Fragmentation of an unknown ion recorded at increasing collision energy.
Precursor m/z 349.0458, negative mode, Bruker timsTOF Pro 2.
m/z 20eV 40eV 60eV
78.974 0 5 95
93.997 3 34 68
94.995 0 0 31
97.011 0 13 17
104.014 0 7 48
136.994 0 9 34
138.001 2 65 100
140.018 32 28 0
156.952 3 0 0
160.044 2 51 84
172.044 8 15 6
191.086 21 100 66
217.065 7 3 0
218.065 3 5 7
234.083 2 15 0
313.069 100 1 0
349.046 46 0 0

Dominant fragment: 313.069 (C13H17N2O3S2-) at low energy, 138.001 (C6H4NOS-) at high energy.
Q: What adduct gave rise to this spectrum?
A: [M-H]-
Q: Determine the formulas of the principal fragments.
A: 313.069 C13H17N2O3S2-; 234.083 C12H14N2OS-; 191.086 C7H15N2O2S-; 172.044 C7H10NO2S-; 160.044 C6H10NO2S-; 140.018 C6H6NOS-; 138.001 C6H4NOS-; 97.011 C5H5S-
Q: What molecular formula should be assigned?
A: C13H19ClN2O3S2
Q: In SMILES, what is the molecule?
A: CS(=O)(=O)NC1CCCC1CNC(=O)Cc1ccc(Cl)s1
Q: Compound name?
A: 2-(5-chlorothiophen-2-yl)-N-[(2-methanesulfonamidocyclopentyl)methyl]acetamide
